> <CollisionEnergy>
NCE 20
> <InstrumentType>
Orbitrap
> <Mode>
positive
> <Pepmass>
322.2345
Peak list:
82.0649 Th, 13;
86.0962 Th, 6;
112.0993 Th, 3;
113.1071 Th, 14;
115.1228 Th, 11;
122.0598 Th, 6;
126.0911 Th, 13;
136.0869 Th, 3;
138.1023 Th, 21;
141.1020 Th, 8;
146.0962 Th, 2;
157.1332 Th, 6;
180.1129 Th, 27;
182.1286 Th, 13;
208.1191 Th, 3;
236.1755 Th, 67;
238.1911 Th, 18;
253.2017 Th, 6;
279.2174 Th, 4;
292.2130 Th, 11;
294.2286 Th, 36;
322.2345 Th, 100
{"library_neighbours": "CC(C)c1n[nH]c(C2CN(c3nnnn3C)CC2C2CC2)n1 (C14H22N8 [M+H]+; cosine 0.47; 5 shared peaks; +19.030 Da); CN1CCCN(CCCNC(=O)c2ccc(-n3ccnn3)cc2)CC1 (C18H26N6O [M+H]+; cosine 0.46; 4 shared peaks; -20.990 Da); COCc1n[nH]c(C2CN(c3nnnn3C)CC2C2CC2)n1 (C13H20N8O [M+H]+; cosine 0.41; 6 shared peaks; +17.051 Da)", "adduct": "[M+H]+", "formula": "C15H27N7O", "smiles": "CCN1CCN(C(=O)CC2CCN(c3nnnn3C)CC2)CC1"}
